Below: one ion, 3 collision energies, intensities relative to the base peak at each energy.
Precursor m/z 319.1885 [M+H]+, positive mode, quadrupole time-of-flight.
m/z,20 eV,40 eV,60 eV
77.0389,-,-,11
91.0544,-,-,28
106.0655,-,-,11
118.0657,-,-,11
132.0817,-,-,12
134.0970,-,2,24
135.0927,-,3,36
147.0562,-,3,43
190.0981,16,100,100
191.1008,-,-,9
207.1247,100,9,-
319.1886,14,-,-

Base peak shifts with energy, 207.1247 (C10H15N4O+) first, then 190.0981 (C10H12N3O+) at the top of the ramp.
FORMULA	C15H22N6O2
SMILES	CC(C)c1noc(CN2CCCC(c3cc(C(N)=O)[nH]n3)C2)n1
